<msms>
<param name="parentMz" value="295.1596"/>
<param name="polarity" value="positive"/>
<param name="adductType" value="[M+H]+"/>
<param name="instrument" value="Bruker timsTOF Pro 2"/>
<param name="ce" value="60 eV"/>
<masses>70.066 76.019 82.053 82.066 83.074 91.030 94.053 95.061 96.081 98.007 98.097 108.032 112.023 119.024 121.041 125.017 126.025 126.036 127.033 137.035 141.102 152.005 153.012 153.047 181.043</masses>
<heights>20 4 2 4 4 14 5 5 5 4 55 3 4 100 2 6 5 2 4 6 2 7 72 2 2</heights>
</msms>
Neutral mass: 294.1514. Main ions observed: 153.012 C6H5N2OS+; 152.005 C6H4N2OS+; 125.017 C5H5N2S+; 119.024 C6H3N2O+; 98.097 C6H12N+; 94.053 C5H6N2+; 91.030 C5H3N2+; 70.066 C4H8N+. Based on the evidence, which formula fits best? C14H22N4OS. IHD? 6. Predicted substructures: tertiary amine; urea; thioether; pyridine; piperidine. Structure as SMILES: C1CN(C)CCC1NC(=O)Nc1ccc(SCC)nc1.
